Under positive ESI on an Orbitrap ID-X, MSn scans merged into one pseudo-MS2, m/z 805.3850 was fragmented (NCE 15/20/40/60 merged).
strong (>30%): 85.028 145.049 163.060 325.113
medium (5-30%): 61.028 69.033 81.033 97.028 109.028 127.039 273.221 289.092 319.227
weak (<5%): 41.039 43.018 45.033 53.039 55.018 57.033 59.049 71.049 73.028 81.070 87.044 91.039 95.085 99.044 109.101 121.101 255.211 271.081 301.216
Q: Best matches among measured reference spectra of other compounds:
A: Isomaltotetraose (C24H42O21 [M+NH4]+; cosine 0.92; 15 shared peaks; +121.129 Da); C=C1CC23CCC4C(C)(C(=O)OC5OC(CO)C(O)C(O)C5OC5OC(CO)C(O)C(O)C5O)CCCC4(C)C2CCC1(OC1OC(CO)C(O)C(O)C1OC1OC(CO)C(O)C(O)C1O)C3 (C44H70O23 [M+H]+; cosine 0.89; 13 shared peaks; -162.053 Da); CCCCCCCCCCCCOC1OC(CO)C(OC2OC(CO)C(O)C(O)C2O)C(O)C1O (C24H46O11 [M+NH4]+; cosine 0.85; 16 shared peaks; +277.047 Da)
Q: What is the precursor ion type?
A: [M+H]+
Q: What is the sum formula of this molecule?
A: C38H60O18
Q: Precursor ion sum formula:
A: C38H61O18+
Q: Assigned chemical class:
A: Prenol lipids
Q: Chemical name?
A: Rebaudioside B
Q: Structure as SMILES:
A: O(C1OC(CO)C(O)C(OC2OC(CO)C(O)C(O)C2O)C1OC1OC(CO)C(O)C(O)C1O)C12CCC3C(CCC4C(C)(C(=O)O)CCCC34C)(CC1=C)C2
Q: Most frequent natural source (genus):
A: Stevia
